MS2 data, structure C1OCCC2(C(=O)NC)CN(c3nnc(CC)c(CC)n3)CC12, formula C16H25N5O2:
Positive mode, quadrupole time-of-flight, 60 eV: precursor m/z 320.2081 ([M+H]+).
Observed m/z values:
{"mz": 165.114, "int": 100} = C8H13N4+
{"mz": 107.061, "int": 61} = C6H7N2+
{"mz": 77.039, "int": 54} = C6H5+
{"mz": 93.045, "int": 49} = C5H5N2+
{"mz": 79.054, "int": 46} = C6H7+
{"mz": 94.065, "int": 39} = C6H8N+
{"mz": 153.114, "int": 37} = C7H13N4+
{"mz": 191.130, "int": 35} = C10H15N4+
{"mz": 119.060, "int": 32} = C7H7N2+
{"mz": 67.054, "int": 31} = C5H7+
{"mz": 203.130, "int": 27} = C11H15N4+
{"mz": 81.045, "int": 26}
{"mz": 121.077, "int": 26} = C7H9N2+
{"mz": 80.049, "int": 25} = C5H6N+
{"mz": 217.145, "int": 24} = C12H17N4+
{"mz": 177.114, "int": 23} = C9H13N4+
{"mz": 133.076, "int": 23} = C8H9N2+
{"mz": 261.172, "int": 21} = C14H21N4O+
{"mz": 81.070, "int": 20} = C6H9+
{"mz": 138.103, "int": 20} = C7H12N3+
Ion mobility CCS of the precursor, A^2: 179.2
